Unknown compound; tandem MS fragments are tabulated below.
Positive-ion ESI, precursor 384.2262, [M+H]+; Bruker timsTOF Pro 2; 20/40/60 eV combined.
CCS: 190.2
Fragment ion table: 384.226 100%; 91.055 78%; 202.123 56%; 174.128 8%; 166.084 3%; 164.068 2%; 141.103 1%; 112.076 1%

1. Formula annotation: C20H28F3N3O
2. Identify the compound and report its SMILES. N(CC1CCN(CC(F)(F)F)C1)C(=O)C1CCN(Cc2ccccc2)CC1
